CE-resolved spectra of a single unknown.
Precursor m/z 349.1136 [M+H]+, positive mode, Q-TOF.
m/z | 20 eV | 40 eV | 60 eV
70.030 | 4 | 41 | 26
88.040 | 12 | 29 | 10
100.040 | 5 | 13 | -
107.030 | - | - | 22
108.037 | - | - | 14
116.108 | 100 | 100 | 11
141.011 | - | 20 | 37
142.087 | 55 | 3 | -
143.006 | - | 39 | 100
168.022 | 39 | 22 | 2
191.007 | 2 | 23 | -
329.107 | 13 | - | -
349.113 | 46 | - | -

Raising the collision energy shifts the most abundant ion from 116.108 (C6H14NO+) to 143.006 (C7H5ClF+).
Identify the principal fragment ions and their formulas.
329.107 C15H19ClFN2O3+; 191.007 C8H6ClF2O+; 143.006 C7H5ClF+; 142.087 C7H12NO2+; 116.108 C6H14NO+; 100.040 C4H6NO2+; 88.040 C3H6NO2+; 70.030 C3H4NO+
Identify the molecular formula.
C15H19ClF2N2O3
Which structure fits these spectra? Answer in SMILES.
CCC1COCCN1C(=O)NCc1cc(Cl)ccc1OC(F)F
